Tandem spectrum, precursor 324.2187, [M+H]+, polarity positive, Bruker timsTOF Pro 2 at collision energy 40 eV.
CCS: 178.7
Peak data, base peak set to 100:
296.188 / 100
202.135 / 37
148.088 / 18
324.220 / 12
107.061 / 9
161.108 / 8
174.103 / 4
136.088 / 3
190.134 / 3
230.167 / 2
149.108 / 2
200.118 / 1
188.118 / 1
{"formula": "C19H25N5", "groups": "pyridine, pyrrolidine, pyrimidine", "smiles": "Cc1cc(N2CCC(CNc3ccccn3)C2)nc(C2CCC2)n1", "name": "N-{[1-(2-cyclobutyl-6-methylpyrimidin-4-yl)pyrrolidin-3-yl]methyl}pyridin-2-amine"}
